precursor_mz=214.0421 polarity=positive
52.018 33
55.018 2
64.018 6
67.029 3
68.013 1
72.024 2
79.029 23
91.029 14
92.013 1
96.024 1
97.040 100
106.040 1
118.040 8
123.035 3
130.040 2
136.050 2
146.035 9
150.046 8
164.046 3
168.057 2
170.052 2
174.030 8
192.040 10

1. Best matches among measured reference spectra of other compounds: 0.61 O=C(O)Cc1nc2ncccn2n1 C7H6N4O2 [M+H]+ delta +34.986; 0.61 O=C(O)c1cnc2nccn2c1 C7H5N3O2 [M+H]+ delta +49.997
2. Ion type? [M+H]+
3. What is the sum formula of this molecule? C8H5F2N3O2
4. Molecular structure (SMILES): O=C(O)c1c(C(F)F)nc2cnccn12
5. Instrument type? Orbitrap ID-X
6. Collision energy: NCE 60%
